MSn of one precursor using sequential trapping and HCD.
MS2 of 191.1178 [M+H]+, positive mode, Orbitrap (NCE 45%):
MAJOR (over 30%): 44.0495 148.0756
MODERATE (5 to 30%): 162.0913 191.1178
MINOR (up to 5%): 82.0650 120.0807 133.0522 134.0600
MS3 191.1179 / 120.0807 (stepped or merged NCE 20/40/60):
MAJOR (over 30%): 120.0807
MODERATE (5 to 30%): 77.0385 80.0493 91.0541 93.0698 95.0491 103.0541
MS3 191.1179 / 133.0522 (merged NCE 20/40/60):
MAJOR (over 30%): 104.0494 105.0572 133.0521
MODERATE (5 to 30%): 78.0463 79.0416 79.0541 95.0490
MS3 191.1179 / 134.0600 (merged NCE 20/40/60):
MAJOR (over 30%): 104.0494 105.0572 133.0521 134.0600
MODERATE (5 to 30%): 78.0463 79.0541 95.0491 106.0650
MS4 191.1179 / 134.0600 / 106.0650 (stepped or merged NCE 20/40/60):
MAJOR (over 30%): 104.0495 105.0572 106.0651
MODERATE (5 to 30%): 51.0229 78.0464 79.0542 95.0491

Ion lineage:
C11H15N2O+, minus C3H5NO gives C8H10N+
C11H15N2O+, minus C3H8N gives C8H7NO+
C11H15N2O+, minus C3H7N gives C8H8NO+, minus CO gives C7H8N+
Q: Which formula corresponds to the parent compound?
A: C11H14N2O
Q: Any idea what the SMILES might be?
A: c1cc2n(c(=O)c1)CC1CNCC2C1
Q: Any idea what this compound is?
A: Cytisine
